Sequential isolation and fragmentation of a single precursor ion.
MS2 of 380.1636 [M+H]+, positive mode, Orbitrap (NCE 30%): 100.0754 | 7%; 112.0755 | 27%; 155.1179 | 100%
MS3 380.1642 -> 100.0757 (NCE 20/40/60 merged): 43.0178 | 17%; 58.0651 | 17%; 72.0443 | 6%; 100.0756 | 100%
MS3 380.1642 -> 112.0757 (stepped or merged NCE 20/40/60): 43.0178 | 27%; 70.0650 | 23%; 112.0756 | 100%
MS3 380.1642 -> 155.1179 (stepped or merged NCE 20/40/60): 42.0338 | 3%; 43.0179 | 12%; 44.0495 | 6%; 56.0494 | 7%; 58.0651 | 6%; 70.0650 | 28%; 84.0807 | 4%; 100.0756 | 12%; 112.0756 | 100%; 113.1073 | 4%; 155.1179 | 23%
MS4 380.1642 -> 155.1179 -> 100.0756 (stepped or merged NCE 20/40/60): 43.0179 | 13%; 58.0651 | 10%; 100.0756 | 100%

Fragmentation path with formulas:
C18H26N3O4S+ -(C13H16N2O3S)-> C5H10NO+
C18H26N3O4S+ -(C12H16N2O3S)-> C6H10NO+
C18H26N3O4S+ -(C10H11NO3S)-> C8H15N2O+ -(C3H5N)-> C5H10NO+
Q: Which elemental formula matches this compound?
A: C18H25N3O4S
Q: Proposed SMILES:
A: COC(=O)c1c(NC(=O)CN2CCCN(C(C)=O)CC2)sc2c1CCC2
